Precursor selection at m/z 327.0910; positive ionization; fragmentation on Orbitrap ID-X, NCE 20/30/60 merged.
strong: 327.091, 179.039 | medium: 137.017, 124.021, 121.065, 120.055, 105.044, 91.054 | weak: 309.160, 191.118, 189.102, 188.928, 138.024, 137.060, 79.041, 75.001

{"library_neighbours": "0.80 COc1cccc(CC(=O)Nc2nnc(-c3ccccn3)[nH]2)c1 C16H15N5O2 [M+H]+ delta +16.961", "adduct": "[M+H]+", "formula": "C16H14N4O2S", "name": "EiM08-38386", "smiles": "COc1ccc(CC(=O)Nc2nnc(-c3cccnc3)s2)cc1"}
